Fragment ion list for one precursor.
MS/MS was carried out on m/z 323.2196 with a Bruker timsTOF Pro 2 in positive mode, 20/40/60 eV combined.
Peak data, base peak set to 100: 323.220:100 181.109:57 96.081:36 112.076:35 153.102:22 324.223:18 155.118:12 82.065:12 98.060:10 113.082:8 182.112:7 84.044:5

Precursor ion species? [M+H]+. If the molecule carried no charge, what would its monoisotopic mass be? 322.2117. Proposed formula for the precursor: C15H27N6O2+. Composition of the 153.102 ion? C8H13N2O+. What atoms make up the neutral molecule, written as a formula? C15H26N6O2. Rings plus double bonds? 6. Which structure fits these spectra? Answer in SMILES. CN1CCN(C(=O)CCN2CCC(O)(Cn3ccnn3)C2)CC1.
